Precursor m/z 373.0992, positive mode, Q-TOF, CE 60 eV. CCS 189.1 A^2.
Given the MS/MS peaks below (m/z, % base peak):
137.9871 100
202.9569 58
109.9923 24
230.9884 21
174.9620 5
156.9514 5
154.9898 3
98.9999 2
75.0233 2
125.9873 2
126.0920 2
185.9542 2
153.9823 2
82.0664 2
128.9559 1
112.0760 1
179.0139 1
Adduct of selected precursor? [M+H]+
Top-ranked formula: C16H21ClN2O4S
Tentative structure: CCS(=O)(=O)c1ccc(Cl)c(C(=O)N2CC3OCCN(C)C3C2)c1
Structure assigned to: (4aS,7aR)-6-[2-chloro-5-(ethanesulfonyl)benzoyl]-4-methyl-octahydropyrrolo[3,4-b][1,4]oxazine
